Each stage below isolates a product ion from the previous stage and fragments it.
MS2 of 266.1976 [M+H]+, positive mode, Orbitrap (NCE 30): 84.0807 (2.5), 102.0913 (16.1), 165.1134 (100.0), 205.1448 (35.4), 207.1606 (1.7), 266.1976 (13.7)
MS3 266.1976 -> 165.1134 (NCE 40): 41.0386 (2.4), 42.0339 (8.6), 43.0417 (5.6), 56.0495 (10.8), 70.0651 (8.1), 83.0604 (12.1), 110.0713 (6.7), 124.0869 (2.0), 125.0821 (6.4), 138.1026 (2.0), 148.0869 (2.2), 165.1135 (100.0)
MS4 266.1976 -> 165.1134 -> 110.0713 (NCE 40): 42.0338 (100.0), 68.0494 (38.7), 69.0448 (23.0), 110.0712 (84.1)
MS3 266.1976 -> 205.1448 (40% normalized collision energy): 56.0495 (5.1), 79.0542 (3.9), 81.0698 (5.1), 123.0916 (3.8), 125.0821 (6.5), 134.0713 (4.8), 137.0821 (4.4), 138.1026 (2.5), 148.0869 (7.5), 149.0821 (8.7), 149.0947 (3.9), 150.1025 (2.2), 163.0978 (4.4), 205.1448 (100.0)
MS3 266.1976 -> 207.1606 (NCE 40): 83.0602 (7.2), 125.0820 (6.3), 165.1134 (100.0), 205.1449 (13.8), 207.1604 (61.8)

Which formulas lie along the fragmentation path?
C13H24N5O+ -(C5H11NO)-> C8H13N4+ -(C3H5N)-> C5H8N3+
C13H24N5O+ -(C2H7NO)-> C11H17N4+
C13H24N5O+ -(C2H5NO)-> C11H19N4+
{"formula": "C13H23N5O", "smiles": "Cc1nnc(N2CC(C)N(CCO)C(C)C2)nc1C", "name": "2-[(2R,6S)-4-(5,6-dimethyl-1,2,4-triazin-3-yl)-2,6-dimethylpiperazin-1-yl]ethan-1-ol"}
